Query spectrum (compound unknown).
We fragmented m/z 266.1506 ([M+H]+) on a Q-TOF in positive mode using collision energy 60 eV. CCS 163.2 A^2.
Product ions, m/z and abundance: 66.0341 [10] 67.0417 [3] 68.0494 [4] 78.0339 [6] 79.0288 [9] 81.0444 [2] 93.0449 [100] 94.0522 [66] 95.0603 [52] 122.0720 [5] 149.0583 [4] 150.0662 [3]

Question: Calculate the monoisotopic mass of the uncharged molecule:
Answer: 265.1426
Question: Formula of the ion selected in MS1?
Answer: C13H20N3O3+
Question: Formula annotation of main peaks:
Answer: 95.0603 C5H7N2+, 94.0522 C5H6N2+, 93.0449 C5H5N2+
Question: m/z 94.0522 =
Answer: C5H6N2+
Question: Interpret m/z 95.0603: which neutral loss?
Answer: C8H13NO3
Question: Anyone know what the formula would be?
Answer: C13H19N3O3
Question: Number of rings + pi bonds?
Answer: 6
Question: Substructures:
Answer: ester; amide; methoxy; pyrimidine
Question: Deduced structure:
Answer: CCC(C)N(CC(=O)OC)C(=O)c1ccnc(C)n1
